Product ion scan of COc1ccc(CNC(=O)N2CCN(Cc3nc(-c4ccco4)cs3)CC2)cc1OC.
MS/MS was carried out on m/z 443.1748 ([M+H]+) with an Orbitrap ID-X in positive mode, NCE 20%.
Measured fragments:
abundant, 30-100%:
250.101 [C12H16N3OS+]
less abundant, 5-30%:
99.092 [C5H11N2+],151.075 [C9H11O2+]
